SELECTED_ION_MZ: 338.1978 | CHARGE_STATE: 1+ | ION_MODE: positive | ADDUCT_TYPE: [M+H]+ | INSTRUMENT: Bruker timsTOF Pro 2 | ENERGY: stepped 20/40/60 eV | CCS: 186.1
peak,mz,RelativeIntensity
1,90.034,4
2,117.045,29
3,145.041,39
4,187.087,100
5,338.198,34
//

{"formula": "C19H23N5O", "precursor_ion": "C19H24N5O+", "fragments": "187.087 C11H11N2O+, 145.041 C8H5N2O+, 117.045 C7H5N2+", "smiles": "CC(C)n1cnc2cc(C(=O)N3CCCC(c4ccn[nH]4)C3)ccc21", "name": "1-(propan-2-yl)-5-[3-(1H-pyrazol-5-yl)piperidine-1-carbonyl]-1H-1,3-benzodiazole"}
